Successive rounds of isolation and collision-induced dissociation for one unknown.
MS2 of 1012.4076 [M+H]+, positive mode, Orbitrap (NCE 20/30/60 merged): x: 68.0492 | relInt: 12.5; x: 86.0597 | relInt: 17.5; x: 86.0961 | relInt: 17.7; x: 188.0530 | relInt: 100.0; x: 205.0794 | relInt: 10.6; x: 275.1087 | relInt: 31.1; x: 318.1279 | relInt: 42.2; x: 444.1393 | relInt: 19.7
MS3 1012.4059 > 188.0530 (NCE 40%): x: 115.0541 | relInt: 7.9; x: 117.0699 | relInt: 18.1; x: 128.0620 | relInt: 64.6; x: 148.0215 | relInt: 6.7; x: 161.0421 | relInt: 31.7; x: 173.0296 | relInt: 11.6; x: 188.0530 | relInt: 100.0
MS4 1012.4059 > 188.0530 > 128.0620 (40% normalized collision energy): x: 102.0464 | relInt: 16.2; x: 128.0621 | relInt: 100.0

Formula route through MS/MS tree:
C50H63ClN11O6S2+ -(C39H53ClN10O6S)-> C11H10NS+
Formula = C50H62ClN11O6S2
Smiles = Cc1nc(Nc2ncc(C(=O)Nc3c(C)cccc3Cl)s2)cc(N2CCN(C(=O)CCCCCCC(=O)NC(C(=O)N3CC(O)CC3C(=O)NCc3ccc(-c4scnc4C)cc3)C(C)(C)C)CC2)n1
